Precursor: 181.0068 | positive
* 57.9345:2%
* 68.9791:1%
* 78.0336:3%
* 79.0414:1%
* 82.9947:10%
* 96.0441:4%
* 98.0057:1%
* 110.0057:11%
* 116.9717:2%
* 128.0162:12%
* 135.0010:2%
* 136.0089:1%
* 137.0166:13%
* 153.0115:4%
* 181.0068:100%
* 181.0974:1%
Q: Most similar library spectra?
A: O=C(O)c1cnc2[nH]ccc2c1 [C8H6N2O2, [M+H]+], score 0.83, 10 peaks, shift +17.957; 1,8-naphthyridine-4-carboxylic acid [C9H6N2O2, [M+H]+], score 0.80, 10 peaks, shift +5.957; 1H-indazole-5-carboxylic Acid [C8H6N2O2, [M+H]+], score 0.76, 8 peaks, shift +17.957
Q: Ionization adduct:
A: [M+H]+
Q: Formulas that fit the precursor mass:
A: C7H4N2O2S (+1.0 ppm), C7HF5 (-1.8 ppm), C6H6ClFO3 (+3.2 ppm), C5H6FO4P (+4.2 ppm)
Q: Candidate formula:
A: C7H4N2O2S
Q: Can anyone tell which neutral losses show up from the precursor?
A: CO (carbon monoxide) to 153.0115; CO2 (carbon dioxide) to 137.0166
Q: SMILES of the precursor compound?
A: O=C(O)c1ccnc2ncsc12
Q: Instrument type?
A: Orbitrap ID-X
Q: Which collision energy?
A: NCE 20/45/60 merged
